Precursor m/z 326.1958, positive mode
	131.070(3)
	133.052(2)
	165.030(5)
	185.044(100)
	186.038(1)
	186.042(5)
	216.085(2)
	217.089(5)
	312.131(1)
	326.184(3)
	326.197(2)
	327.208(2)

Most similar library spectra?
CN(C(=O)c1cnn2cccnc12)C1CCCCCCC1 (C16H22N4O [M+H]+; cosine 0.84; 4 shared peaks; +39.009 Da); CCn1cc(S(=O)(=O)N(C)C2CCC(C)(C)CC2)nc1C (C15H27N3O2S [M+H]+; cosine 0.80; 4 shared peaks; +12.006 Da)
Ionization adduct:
[M+Na]+
Candidate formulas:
C16H25N5O (+2.2 ppm), C16H33NS2 (+3.8 ppm), C11H25F4N5 (+6.5 ppm); 8 CHNOPSFCl formulas within 10 ppm
What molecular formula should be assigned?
C16H25N5O
Parent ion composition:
C16H25N5NaO+
Key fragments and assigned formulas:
185.044 C7H6N4NaO+
Report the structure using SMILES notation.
CN(C(=O)Nc1ccn(CCC#N)n1)C1CCCCCCC1
Name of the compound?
3-[1-(2-cyanoethyl)-1H-pyrazol-3-yl]-1-cyclooctyl-1-methylurea
Instrument:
Bruker timsTOF Pro 2
Which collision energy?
40 eV
Collision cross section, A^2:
184.3
